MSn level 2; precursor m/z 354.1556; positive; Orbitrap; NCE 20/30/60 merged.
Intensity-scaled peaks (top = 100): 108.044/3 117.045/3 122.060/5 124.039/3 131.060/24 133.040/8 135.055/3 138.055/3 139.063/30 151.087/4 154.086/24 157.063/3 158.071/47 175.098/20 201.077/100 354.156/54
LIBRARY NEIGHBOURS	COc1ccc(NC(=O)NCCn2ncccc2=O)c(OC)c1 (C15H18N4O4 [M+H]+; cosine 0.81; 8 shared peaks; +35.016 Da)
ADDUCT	[M+H]+
FORMULA	C18H19N5O3
SMILES	COc1ccc(OC)c(NC(=O)NCc2cccnc2-n2ccnc2)c1
